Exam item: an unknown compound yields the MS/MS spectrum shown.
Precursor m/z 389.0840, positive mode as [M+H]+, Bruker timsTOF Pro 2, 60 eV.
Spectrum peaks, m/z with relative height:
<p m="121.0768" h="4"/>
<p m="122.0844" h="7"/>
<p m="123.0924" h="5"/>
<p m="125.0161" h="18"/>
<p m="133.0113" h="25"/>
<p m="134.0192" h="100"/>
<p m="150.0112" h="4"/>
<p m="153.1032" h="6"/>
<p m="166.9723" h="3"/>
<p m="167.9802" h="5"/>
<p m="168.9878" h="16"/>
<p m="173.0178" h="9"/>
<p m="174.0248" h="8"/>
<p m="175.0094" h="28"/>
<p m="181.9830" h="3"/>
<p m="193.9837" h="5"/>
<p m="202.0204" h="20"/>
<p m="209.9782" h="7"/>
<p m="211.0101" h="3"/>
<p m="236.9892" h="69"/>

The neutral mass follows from [M+H]+ as 389.0840 - 1.0073 = 388.0767 Da.
My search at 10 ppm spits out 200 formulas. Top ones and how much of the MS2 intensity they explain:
C11H17ClN10S2 -0.1 ppm, 100%
C14H20Cl2F2N2O4 -0.2 ppm, 100%
C13H14F2N6O4S +0.5 ppm, 100%
C18H17ClN4O2S +1.7 ppm, 100%
The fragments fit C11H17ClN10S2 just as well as C18H17ClN4O2S, but the true formula is C18H17ClN4O2S (+1.7 ppm, RDBE 12).
The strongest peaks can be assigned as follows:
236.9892 C10H6ClN2OS+, loss of C8H12N2O
211.0101 C9H8ClN2S+, loss of C9H10N2O2
193.9837 C9H5ClNS+, loss of C9H13N3O2
174.0248 C9H6N2S+, loss of C9H12ClN2O2
153.1032 C8H13N2O+, loss of C10H5ClN2OS
125.0161 C5H5N2S+, loss of C13H13ClN2O2
123.0924 C7H11N2+, loss of C11H7ClN2O2S
122.0844 C7H10N2+, loss of C11H8ClN2O2S
121.0768 C7H9N2+, loss of C11H9ClN2O2S
Fragment-to-structure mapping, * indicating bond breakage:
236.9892 *C(=O)Nc1nc(-c2ccc(Cl)cc2)cs1
211.0101 *Nc1nc(-c2ccc(Cl)cc2)cs1
193.9837 *c1nc(-c2ccc(Cl)cc2)cs1
174.0248 *Nc1nc(-c2ccc(*)cc2)cs1
Taken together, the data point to (2R,3R)-N-[4-(4-chlorophenyl)-1,3-thiazol-2-yl]-2-(1-methyl-1H-pyrazol-5-yl)oxolane-3-carboxamide (C18H17ClN4O2S; c1(-c2csc(NC(=O)C3CCOC3c3ccnn3C)n2)ccc(Cl)cc1).
